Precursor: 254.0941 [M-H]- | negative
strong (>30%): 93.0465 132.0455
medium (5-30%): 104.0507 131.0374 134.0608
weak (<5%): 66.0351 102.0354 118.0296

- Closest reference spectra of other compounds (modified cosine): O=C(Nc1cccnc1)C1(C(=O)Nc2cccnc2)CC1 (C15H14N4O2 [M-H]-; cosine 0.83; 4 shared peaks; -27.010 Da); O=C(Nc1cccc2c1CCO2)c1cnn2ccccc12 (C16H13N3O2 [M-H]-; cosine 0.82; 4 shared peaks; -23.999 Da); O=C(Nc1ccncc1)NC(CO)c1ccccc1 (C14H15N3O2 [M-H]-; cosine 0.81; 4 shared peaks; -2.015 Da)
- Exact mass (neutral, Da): 255.1008
- Provide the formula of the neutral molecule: C14H13N3O2
- Peak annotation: 134.0608 C8H8NO-, 132.0455 C8H6NO-, 131.0374 C8H5NO-, 104.0507 C7H6N-, 93.0465 C5H5N2-
- Any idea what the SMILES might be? O=C(Nc1cccnc1)c1cc2c([nH]c1=O)CCC2
- MS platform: Bruker timsTOF Pro 2
- Energy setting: 60 eV
- Collision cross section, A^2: 158.9
